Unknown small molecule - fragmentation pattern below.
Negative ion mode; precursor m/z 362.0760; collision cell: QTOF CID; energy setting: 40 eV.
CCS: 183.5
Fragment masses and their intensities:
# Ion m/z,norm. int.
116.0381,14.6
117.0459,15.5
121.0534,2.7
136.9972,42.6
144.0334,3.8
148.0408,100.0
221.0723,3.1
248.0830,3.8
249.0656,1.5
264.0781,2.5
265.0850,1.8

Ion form [M-H]-; neutral M computed as 362.0760 + 1.0073 = 363.0833.
Of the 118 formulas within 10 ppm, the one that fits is C17H12F3N3O3 (+0.6 ppm, RDBE 12).
Fragment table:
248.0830 C15H10N3O-, loss of C2HF3O2
148.0408 C8H6NO2-, loss of C9H5F3N2O
144.0334 C8H4N2O-, loss of C9H7F3NO2
136.9972 C3F3N2O-, loss of C14H11NO2
117.0459 C7H5N2-, loss of C10H6F3NO3
116.0381 C7H4N2-, loss of C10H7F3NO3
The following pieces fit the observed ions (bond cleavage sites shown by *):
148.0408 *C(=O)Nc1cc(C)ccc1O
144.0334 *c1ccc(-c2noc(*)n2)cc1
136.9972 *c1noc(C(F)(F)F)n1
The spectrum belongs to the C17H12F3N3O3 compound Cc1ccc(O)c(NC(=O)c2ccc(-c3noc(C(F)(F)F)n3)cc2)c1.
